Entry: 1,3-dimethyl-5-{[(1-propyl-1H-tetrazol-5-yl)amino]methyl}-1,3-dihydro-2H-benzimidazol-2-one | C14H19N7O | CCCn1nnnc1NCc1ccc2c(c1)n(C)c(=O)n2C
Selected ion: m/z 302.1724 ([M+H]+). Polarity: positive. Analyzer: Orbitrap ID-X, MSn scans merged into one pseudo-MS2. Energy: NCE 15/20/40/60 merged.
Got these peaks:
strong (>30%): 175.0865 [C10H11N2O+] 131.0602 [C8H7N2+]
medium (5-30%): 160.0630 [C9H8N2O+] 132.0680 [C8H8N2+] 105.0572
weak (<5%): 104.0493
